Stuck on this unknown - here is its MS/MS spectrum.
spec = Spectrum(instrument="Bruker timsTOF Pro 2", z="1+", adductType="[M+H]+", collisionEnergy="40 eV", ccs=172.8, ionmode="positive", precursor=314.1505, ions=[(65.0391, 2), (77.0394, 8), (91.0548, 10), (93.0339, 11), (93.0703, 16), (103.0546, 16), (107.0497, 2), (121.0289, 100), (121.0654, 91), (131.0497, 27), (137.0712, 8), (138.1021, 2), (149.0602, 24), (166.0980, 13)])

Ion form [M+H]+; neutral M computed as 314.1505 - 1.0073 = 313.1432.
At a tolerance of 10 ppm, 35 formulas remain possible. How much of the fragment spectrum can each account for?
C10H19N9OS -0.3 ppm, 100%
C14H20FN3O4 -1.8 ppm, 100%
C17H19N3O3 +1.9 ppm, 100%
Tied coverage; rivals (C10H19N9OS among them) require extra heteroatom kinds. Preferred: C17H19N3O3, +1.9 ppm, RDBE 10.
Fragment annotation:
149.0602 C9H9O2+, loss of C8H11N3O
131.0497 C9H7O+, loss of C8H13N3O2
121.0654 C8H9O+, loss of C9H11N3O2
121.0289 C7H5O2+, loss of C10H15N3O
93.0703 C7H9+, loss of C10H11N3O3
Pretty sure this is CCOc1ccccc1C(=O)N1CCc2c(ncn(C)c2=O)C1 - formula checks out as C17H19N3O3.
